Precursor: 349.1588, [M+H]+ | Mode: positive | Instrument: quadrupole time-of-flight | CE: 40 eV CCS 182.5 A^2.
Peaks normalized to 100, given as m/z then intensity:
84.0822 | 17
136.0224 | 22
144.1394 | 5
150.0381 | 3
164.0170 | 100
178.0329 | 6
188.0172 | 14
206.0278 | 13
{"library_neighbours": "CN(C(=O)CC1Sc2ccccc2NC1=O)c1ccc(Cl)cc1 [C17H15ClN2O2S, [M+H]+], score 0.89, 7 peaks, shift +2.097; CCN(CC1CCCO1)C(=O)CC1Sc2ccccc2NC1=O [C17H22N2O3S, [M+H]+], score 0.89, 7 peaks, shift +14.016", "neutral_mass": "348.1508", "formula": "C18H24N2O3S", "smiles": "CCCOC1CCCN(C(=O)CC2Sc3ccccc3NC2=O)C1"}
